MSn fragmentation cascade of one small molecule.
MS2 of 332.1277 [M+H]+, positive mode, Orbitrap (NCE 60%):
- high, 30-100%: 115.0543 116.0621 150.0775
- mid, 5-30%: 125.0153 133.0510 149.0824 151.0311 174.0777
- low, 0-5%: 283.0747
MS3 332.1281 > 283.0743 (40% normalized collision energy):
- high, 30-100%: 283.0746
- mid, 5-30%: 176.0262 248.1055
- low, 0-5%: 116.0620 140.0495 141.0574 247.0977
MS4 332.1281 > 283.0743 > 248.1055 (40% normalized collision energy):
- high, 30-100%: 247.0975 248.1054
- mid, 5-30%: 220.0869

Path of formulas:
C16H19ClN5O+ -(CH7NO)-> C15H12ClN4+ -(Cl)-> C15H12N4+
Question: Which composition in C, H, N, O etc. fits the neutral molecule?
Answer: C16H18ClN5O
Question: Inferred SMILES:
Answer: c1nc(NCC(C)(OC)c2cccc(Cl)c2)c2cnn(C)c2n1
